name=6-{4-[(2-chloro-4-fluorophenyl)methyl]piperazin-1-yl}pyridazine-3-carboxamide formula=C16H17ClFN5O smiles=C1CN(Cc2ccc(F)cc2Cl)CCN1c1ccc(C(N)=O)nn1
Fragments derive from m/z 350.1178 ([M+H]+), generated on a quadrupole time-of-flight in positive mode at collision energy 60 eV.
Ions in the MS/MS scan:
(83.0294,3)
(107.0298,15) C7H4F+
(108.0370,10) C7H5F+
(116.9907,4)
(122.0724,4)
(143.0066,100) C7H5ClF+
(165.0781,4)
